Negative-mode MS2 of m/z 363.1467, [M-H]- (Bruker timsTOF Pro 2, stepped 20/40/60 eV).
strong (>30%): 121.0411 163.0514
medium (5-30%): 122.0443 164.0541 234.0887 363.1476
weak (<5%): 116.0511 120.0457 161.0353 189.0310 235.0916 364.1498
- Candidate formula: C20H20N4O3
- State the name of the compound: 3-ethyl-3-[(1H-indol-5-yl)methyl]-1-(3-oxo-3,4-dihydro-2H-1,4-benzoxazin-7-yl)urea
- Predicted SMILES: CCN(Cc1ccc2[nH]ccc2c1)C(=O)Nc1ccc2c(c1)OCC(=O)N2
